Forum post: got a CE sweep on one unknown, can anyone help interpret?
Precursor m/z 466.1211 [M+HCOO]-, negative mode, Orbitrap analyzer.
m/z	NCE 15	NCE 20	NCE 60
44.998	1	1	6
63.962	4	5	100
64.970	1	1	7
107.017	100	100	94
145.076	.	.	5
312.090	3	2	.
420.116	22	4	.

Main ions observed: 420.116 C20H23ClN3O3S-; 63.962 O2S-. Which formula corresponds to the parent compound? C20H24ClN3O3S. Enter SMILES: CCCS(=O)(=O)N1CCCc2cc(NC(=O)NCc3ccc(Cl)cc3)ccc21.
